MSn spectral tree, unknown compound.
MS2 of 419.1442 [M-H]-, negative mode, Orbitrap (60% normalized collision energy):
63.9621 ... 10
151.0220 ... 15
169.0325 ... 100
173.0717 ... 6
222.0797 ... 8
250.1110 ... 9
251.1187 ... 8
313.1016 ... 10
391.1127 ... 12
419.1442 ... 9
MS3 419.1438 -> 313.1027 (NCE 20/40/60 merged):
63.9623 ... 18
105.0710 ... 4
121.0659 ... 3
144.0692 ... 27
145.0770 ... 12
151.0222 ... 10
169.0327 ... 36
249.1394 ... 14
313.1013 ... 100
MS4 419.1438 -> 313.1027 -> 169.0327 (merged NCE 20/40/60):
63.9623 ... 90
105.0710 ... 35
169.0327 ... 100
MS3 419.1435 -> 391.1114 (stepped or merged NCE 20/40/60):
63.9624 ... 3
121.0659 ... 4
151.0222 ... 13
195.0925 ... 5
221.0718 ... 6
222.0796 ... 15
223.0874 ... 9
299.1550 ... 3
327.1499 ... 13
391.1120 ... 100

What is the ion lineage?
C24H23N2O3S- -(C7H6O)-> C17H17N2O2S- -(C9H8N2)-> C8H9O2S-
C24H23N2O3S- -(C2H4)-> C22H19N2O3S-
{"formula": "C24H24N2O3S", "smiles": "Cc1ccc(C)c(S(=O)(=O)Nc2ccc3c(c2)CCCN3C(=O)c2ccccc2)c1"}
